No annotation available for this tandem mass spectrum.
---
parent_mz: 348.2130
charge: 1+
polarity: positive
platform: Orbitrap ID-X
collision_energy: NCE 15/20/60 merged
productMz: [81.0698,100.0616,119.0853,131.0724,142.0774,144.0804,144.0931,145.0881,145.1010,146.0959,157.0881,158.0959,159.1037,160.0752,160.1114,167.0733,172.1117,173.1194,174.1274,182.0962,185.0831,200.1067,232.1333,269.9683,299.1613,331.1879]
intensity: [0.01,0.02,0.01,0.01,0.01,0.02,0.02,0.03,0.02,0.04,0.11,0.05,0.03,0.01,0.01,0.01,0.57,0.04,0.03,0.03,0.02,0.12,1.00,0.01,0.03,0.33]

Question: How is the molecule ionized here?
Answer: [M+NH4]+
Question: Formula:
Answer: C16H22N6O2
Question: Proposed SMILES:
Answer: COC(=O)N1CCCC(Nc2nnn(C)n2)c2cc(C)cc(C)c21
